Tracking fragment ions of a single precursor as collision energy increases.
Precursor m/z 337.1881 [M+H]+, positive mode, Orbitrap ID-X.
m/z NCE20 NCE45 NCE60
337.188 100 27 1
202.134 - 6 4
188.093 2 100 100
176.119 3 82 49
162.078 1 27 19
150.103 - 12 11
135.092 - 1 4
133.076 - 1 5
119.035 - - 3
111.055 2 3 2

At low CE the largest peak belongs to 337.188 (C17H21N8+); by high CE, 188.093 (C9H10N5+) is largest.
1. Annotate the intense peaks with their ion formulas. 188.093 C9H10N5+, 176.119 C10H14N3+, 162.078 C7H8N5+, 150.103 C8H12N3+
2. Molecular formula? C17H20N8
3. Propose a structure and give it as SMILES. C1CN(c2nc(C)nc3c2CCC3)CCN1c1ncnc2nc[nH]c12
4. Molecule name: 6-(4-{2-methyl-5H,6H,7H-cyclopenta[d]pyrimidin-4-yl}piperazin-1-yl)-9H-purine
